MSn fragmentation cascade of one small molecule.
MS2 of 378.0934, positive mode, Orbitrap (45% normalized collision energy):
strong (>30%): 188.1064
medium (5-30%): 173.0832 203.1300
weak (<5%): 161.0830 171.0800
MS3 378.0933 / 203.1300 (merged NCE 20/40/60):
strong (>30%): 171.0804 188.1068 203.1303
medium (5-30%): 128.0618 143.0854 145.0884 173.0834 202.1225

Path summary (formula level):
C19H21ClNO3S+, minus C6H4ClO2S gives C13H17NO+
Adduct: [M+H]+
Formula: C19H20ClNO3S
Smiles: COc1cccc2c1N(S(=O)(=O)c1ccc(Cl)cc1)C(C)(C)C=C2C
